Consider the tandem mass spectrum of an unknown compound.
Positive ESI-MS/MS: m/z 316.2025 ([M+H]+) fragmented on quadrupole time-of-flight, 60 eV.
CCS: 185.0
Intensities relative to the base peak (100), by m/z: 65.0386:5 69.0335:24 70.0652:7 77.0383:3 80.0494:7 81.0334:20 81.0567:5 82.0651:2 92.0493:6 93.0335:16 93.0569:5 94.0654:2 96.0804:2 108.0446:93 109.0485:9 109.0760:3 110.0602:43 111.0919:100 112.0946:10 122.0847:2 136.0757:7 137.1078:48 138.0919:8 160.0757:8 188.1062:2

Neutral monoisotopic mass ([M+H]+): 316.2025 - 1.0073 = 315.1952 Da
Accurate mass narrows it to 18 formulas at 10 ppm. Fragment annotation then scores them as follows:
C18H25N3O2 +1.7 ppm, 96%
C15H26FN3O3 -1.9 ppm, 95%
C13H26ClN7 +4.4 ppm, 74%
C11H22FN9O +6.6 ppm, 94%
C15H29N3O2S -9.0 ppm, 93%
Top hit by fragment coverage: C18H25N3O2 [+1.7 ppm, RDBE 8]
Fragment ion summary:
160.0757 C10H10NO+, loss of C8H16N2O
138.0919 C8H12NO+, loss of C10H14N2O
137.1078 C8H13N2+, loss of C10H13NO2
111.0919 C6H11N2+, loss of C12H15NO2
110.0602 C6H8NO+, loss of C12H18N2O
108.0446 C6H6NO+, loss of C12H20N2O
93.0335 C6H5O+, loss of C12H21N3O
70.0652 C4H8N+, loss of C14H18N2O2
69.0335 C4H5O+, loss of C14H21N3O
Possible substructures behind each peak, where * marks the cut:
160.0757 *c1ccc(NC(=O)CC(*)C)cc1
138.0919 *Nc1ccc(OCC)cc1
137.1078 *C(C)n1nc(C)c(C)c1C
111.0919 *n1nc(C)c(C)c1C
In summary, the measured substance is CCOc1ccc(NC(=O)CC(C)n2nc(C)c(C)c2C)cc1, of composition C18H25N3O2.
